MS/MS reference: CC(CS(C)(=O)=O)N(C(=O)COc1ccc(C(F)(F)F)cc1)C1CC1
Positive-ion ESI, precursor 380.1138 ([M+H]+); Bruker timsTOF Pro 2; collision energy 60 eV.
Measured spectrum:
+++ (> 30 %)	145.027
++ (5–30 %)	127.036,147.042,173.032
+ (≤ 5 %)	68.050,70.065,95.029,175.037
CCS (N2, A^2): 184.9
